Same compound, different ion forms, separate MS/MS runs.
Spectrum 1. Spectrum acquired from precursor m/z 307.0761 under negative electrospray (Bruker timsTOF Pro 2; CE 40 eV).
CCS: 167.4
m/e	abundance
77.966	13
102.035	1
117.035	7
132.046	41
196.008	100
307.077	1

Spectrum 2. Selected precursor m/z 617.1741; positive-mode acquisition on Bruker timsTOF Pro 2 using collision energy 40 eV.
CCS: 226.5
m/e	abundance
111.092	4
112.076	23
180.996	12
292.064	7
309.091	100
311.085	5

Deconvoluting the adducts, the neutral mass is 308.0834 from 307.0761 as [M-H]-, 308.0834 from 617.1741 as [2M+H]+.
1. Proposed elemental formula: C14H16N2O4S
2. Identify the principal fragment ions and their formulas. from the [M-H]- precursor, 196.008 C8H6NO3S-; 117.035 C8H5O-; 77.966 NO2S-
3. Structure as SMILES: CC1NC(=O)CCC1NS(=O)(=O)c1cccc2ccoc12
